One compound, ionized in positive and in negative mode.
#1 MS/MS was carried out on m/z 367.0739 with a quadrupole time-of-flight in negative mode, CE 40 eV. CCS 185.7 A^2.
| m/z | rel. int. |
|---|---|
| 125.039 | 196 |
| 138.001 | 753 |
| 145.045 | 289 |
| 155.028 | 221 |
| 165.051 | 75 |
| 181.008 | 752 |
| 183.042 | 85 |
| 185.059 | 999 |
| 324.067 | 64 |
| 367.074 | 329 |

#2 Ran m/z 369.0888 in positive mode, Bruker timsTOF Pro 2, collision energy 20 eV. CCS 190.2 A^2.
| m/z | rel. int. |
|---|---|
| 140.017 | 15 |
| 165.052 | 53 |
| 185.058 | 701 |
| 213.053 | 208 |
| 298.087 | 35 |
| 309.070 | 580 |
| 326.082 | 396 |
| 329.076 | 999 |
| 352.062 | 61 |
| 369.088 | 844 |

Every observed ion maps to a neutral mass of 368.0812 from 367.0739 as [M-H]-; 368.0815 from 369.0888 as [M+H]+.
Top-ranked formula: C17H15F3N2O2S
Which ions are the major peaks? from the [M-H]- precursor, 185.059 C10H8F3-; 183.042 C10H6F3-; 181.008 C7H5N2O2S-; 155.028 C6H7N2OS-; 138.001 C6H4NOS-
What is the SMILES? C(F)(F)(F)c1cccc(C2(C(=O)Nc3cc(C(N)=O)sc3C)CC2)c1
